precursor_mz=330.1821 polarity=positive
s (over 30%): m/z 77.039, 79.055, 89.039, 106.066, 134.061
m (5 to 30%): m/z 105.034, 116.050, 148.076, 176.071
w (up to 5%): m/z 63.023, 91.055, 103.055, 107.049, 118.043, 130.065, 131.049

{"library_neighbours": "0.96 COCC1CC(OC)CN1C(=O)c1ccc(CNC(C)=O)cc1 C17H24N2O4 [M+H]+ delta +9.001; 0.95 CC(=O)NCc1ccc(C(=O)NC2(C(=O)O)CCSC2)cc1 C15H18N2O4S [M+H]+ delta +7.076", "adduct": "[M+H]+", "neutral_mass": "329.1739", "formula": "C18H23N3O3", "fragments": "134.061 C8H8NO+, 106.066 C7H8N+, 89.039 C7H5+", "diagnostic_ions": "105.034 = benzoyl; 91.055 = benzyl/tropylium; 77.039 = phenyl", "rdbe": "9", "smiles": "C=CCN1CCC(N(C)C(=O)c2ccc(CNC(C)=O)cc2)C1=O", "name": "4-(acetamidomethyl)-N-methyl-N-[2-oxo-1-(prop-2-en-1-yl)pyrrolidin-3-yl]benzamide", "instrument": "Bruker timsTOF Pro 2", "collision_energy": "60 eV", "ccs": "185.2"}
